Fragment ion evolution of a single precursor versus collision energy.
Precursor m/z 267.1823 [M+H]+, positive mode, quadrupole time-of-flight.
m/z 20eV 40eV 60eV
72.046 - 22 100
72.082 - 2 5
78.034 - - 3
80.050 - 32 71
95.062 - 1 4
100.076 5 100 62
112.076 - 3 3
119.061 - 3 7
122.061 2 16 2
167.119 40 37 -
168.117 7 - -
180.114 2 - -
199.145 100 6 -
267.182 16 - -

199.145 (C10H19N2O2+) is most intense at low collision energy but is overtaken by 72.046 (C3H6NO+) at high collision energy.
{"fragments": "199.145 C10H19N2O2+; 167.119 C9H15N2O+; 122.061 C7H8NO+; 100.076 C5H10NO+; 80.050 C5H6N+; 72.046 C3H6NO+", "formula": "C13H22N4O2", "smiles": "COC1CC(c2ncc[nH]2)N(CCC(=O)N(C)C)C1"}
